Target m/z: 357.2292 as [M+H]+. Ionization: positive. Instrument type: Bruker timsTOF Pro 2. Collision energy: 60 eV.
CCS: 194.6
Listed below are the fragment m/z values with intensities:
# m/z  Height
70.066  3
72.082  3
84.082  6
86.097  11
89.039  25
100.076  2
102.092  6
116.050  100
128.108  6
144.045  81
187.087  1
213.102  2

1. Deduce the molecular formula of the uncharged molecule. C20H28N4O2
2. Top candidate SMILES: CCN1CCOC(CN2CCN(C(=O)c3ccc(C#N)cc3C)CC2)C1
